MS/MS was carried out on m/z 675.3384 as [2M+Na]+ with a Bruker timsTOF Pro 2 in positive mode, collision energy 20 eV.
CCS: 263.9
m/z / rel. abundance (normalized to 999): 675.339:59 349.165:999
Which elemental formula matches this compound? C18H22N4O2. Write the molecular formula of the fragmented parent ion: C36H44N8NaO4+.
